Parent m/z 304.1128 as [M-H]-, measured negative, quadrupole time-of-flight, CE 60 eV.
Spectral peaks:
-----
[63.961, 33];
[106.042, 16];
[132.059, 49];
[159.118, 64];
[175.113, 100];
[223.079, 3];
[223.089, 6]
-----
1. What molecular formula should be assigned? C15H19N3O2S
2. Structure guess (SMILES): O=S(=O)(Cc1c[nH]nn1)c1ccc(C2CCCCC2)cc1
